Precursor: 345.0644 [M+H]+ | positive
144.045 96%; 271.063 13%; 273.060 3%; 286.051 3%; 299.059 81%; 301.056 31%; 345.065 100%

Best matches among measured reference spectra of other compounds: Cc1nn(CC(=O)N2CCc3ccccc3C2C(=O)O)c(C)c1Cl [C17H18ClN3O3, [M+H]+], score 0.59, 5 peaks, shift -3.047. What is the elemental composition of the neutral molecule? C17H13ClN2O4. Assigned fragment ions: 299.059 C16H12ClN2O2+; 271.063 C15H12ClN2O+; 144.045 C9H6NO+. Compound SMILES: N#CCc1ccc(C(=O)Nc2ccc(OCC(=O)O)c(Cl)c2)cc1. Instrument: Bruker timsTOF Pro 2. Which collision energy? 20 eV. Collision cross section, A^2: 190.2.
